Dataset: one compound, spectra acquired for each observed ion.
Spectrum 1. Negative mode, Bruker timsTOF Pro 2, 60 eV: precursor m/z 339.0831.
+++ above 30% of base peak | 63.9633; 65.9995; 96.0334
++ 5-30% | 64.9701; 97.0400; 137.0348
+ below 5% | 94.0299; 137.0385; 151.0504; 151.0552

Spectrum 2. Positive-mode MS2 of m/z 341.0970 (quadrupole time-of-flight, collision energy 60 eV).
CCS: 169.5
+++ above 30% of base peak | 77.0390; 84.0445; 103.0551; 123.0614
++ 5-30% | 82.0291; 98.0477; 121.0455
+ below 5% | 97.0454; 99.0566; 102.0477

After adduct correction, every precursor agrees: 340.0904 from 339.0831 as [M-H]-, 340.0897 from 341.0970 as [M+H]+.
1. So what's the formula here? C15H17FN2O4S
2. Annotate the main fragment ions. from the [M-H]- precursor, 151.0504 C7H7N2O2-, 137.0348 C6H5N2O2-, 96.0334 C4H4N2O-, 63.9633 O2S-
3. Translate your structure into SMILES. Cc1cc(NC(=O)C(C)S(=O)(=O)C(C)c2ccc(F)cc2)on1
